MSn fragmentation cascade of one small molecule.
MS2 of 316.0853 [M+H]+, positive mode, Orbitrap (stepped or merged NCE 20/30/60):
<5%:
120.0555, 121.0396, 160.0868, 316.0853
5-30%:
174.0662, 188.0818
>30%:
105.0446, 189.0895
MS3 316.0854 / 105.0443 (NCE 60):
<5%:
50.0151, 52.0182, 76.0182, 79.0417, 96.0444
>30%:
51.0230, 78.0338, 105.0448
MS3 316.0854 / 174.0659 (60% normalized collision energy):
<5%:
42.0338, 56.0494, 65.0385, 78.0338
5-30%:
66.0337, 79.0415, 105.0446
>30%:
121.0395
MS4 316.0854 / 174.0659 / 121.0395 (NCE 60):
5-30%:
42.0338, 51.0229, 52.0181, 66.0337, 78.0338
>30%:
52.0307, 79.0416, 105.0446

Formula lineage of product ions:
C16H15ClN3O2+, minus C7H7ClO gives C9H8N3O+, minus C3H3N gives C6H5N2O+
FORMULA: C16H14ClN3O2
SMILES: CC(C)(Oc1ccc(Cl)cc1)c1nc(-c2ccncc2)no1
